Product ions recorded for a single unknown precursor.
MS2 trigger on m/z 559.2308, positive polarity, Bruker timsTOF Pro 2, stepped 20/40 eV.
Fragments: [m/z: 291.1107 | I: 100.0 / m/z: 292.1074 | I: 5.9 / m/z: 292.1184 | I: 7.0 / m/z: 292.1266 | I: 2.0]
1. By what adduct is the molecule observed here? [2M+Na]+
2. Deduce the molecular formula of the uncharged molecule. C16H16N2O2
3. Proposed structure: Cc1cccc2c1CCN2C(=O)c1ccn(C)c(=O)c1
